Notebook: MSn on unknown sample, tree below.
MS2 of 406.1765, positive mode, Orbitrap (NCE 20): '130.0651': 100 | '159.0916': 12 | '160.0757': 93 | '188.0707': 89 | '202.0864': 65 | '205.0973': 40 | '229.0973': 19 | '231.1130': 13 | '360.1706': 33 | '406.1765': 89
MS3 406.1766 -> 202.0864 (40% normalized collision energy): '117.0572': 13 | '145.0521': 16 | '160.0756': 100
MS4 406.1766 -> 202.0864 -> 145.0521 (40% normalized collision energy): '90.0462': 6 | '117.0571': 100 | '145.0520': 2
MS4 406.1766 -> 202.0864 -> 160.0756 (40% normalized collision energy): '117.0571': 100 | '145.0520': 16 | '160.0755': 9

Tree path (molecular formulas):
C23H24N3O4+ -(C11H12N2O2)-> C12H12NO2+ -(C3H5O)-> C9H7NO+
C23H24N3O4+ -(C11H12N2O2)-> C12H12NO2+ -(C2H2O)-> C10H10NO+
1. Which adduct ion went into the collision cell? [M+H]+
2. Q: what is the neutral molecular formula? C23H23N3O4
3. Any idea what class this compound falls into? Organic acids and derivatives / Carboxylic acids and derivatives
4. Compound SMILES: COc1ccc2c(ccn2CCC(=O)NC(Cc2c[nH]c3ccccc23)C(=O)O)c1
